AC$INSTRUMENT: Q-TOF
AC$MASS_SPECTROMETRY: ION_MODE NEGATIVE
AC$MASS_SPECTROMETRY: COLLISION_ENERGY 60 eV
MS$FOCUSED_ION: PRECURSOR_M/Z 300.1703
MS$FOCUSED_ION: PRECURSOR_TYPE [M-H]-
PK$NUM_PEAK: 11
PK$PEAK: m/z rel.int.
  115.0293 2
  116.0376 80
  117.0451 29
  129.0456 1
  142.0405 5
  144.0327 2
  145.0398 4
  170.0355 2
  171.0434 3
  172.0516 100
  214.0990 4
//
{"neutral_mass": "301.1790", "precursor_ion": "C17H22N3O2-", "fragments": "214.0990 C12H12N3O-, 172.0516 C9H6N3O-, 142.0405 C8H4N3-, 117.0451 C7H5N2-, 116.0376 C7H4N2-", "formula": "C17H23N3O2", "rdbe": "8", "groups": "amide; pyridine", "smiles": "CC(C)(CNC(=O)c1cnc2cc[nH]c2c1)C1CCOCC1"}
